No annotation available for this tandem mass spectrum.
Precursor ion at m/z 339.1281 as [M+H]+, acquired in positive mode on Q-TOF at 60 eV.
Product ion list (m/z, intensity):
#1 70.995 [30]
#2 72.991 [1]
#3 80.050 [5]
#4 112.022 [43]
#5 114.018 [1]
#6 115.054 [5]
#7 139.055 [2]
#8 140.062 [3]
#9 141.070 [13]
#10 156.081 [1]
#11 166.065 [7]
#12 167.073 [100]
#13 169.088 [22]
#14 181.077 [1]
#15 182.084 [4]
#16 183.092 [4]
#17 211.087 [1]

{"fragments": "169.088 C12H11N+, 167.073 C12H9N+, 166.065 C12H8N+, 112.022 C5H6NS+, 80.050 C5H6N+", "formula": "C18H18N4OS", "rdbe": "12", "smiles": "Cc1nc(CNC(=O)NC(c2ccccc2)c2ccncc2)cs1"}
